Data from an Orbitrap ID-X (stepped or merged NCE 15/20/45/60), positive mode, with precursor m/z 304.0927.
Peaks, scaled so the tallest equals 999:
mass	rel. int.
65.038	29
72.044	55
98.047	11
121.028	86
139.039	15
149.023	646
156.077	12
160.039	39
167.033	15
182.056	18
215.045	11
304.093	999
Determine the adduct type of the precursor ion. [M+H]+. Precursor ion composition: C14H14N3O5+. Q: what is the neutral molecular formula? C14H13N3O5. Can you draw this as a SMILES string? c1(OC)ncc(NC(=O)c2ccc3c(c2)OCO3)c(OC)n1.
